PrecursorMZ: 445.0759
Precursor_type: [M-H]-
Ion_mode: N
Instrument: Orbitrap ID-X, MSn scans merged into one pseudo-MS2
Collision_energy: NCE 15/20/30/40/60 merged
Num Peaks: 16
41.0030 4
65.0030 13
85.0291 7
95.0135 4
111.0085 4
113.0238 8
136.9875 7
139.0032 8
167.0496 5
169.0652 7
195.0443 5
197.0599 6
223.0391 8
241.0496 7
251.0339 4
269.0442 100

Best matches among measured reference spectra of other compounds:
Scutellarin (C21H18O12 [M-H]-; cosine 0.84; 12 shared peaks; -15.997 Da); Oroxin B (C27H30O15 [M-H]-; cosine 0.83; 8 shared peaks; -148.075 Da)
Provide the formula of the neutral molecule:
C21H18O11
Are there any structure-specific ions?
113.0238 = hexuronic-acid or hexose ring fragment
Predicted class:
Phenylpropanoids and polyketides > Flavonoids > Flavonoid glycosides
NP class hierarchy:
Shikimates and Phenylpropanoids / Flavonoids / Flavones
Top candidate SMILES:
C1(O)C(C(=O)O)OC(Oc2cc3oc(-c4ccccc4)cc(=O)c3c(O)c2O)C(O)C1O
Which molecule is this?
Baicalin
Best-documented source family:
Lamiaceae
